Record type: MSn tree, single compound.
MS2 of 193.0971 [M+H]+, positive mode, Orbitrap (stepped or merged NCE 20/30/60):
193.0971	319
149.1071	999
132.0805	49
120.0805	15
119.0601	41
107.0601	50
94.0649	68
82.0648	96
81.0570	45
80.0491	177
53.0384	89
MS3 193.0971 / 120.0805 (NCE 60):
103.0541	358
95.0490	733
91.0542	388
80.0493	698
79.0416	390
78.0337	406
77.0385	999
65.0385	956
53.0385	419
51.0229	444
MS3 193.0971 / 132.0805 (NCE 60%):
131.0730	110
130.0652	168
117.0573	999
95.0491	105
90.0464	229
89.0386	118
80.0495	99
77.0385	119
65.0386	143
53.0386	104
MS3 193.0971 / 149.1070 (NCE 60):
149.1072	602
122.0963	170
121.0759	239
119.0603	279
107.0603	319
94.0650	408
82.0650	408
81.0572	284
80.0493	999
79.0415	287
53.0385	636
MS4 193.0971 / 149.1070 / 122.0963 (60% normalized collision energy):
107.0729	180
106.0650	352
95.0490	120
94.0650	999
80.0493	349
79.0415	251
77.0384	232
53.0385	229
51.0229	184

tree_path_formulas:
C10H13N2O2+, minus CH3NO2 gives C9H10N+
C10H13N2O2+, minus CO2 gives C9H13N2+, minus CHN gives C8H12N+
Provide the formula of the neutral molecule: C10H12N2O2. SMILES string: O=C(O)c1ccncc1N1CCCC1.
